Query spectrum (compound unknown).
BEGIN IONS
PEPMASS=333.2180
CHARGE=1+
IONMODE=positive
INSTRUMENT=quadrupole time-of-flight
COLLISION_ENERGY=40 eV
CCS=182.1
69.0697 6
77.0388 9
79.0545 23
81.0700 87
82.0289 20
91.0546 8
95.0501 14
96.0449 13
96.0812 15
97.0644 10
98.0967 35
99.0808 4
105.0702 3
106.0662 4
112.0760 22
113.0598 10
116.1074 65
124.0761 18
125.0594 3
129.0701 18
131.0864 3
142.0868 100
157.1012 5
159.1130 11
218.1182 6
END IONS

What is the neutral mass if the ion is [M+H]+? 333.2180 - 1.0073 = 332.2107 Da.
19 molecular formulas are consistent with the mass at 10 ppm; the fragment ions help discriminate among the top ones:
C12H28N8OS +0.1 ppm, 95%
C19H28N2O3 +2.2 ppm, 100%
C13H29N6O2P +5.3 ppm, 94%
C12H25FN8O2 +6.8 ppm, 95%
Since C19H28N2O3 explains more fragment intensity than any rival, it was chosen (+2.2 ppm, RDBE 7).
Formulas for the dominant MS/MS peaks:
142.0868 C7H12NO2+, loss of C12H17NO
116.1074 C6H14NO+, loss of C13H15NO2
98.0967 C6H12N+, loss of C13H17NO3
81.0700 C6H9+, loss of C13H20N2O3
79.0545 C6H7+, loss of C13H22N2O3
Interpreted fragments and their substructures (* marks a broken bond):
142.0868 *C(=O)N1CC(C)C(CO)C1
116.1074 *N1CC(C)C(CO)C1
98.0967 *CC1CN(*)CC1C
79.0545 *c1ccccc1
Spectrum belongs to (3S,4S)-3-(hydroxymethyl)-4-methyl-N-[(4-phenyloxan-4-yl)methyl]pyrrolidine-1-carboxamide (C19H28N2O3); structure given as CC1CN(C(=O)NCC2(c3ccccc3)CCOCC2)CC1CO.
